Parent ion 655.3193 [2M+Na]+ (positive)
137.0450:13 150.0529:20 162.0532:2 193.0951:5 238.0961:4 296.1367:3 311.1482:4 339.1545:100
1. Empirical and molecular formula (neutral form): C15H20N6O2
2. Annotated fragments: 339.1545 C15H20N6NaO2+; 193.0951 C8H14N2NaO2+; 150.0529 C6H9NNaO2+
3. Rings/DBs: 9
4. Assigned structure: CNC(=O)CC1(O)CCCN(c2nnnn2-c2ccccc2)C1
5. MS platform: Bruker timsTOF Pro 2
6. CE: stepped 20/40/60 eV
7. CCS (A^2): 240.3
